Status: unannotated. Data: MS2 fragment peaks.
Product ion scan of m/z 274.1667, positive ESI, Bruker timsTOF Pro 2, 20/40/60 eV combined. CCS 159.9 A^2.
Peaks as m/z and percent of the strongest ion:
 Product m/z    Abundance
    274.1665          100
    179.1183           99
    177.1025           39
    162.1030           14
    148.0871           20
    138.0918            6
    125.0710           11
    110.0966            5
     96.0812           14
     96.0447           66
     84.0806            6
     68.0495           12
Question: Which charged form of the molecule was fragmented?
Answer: [M+H]+
Question: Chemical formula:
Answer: C14H19N5O
Question: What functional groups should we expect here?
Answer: tertiary amine; aniline nitrogen; piperidine
Question: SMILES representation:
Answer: Cc1cc(CN2CCC(Nc3cccnn3)CC2)on1
